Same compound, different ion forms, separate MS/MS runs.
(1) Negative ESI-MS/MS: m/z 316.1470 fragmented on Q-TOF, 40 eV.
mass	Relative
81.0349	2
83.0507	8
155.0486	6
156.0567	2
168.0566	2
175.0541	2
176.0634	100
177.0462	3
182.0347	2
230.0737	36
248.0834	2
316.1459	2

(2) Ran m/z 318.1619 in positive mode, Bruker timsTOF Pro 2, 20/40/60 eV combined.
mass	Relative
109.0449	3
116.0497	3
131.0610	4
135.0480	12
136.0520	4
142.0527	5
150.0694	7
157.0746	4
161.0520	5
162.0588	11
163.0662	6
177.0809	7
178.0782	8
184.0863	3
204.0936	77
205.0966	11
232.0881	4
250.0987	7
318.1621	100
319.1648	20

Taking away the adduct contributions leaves 317.1543 from 316.1470 as [M-H]-; 317.1546 from 318.1619 as [M+H]+.
FORMULA: C17H20FN3O2
FRAGMENTS: from the [M+H]+ precursor, 250.0987 C12H13FN3O2+; 204.0936 C11H11FN3+; 178.0782 C9H9FN3+; 162.0588 C9H7FN2+; 135.0480 C8H6FN+
SMILES: CC(OC1CCCC1)C(=O)Nc1ccc(-n2cccn2)c(F)c1
